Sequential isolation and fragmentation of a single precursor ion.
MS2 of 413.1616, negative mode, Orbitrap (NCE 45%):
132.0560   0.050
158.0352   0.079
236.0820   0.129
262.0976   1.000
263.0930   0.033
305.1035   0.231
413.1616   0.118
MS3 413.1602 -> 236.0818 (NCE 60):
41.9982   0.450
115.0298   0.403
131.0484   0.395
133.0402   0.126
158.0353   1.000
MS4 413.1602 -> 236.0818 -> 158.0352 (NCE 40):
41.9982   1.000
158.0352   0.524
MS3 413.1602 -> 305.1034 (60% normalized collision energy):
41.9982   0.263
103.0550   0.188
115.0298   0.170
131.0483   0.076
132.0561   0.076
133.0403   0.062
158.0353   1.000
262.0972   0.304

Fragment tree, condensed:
C24H21N4O3- -(C10H11NO2)-> C14H10N3O- -(C6H6)-> C8H4N3O-
C24H21N4O3- -(C7H8O)-> C17H13N4O2-
Adduct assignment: [M-H]-
Which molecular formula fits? C24H22N4O3
SMILES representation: [nH]1ccc2c(NC(=O)c3ccc(C(C)NC(=O)OCc4ccccc4)cc3)ccnc12
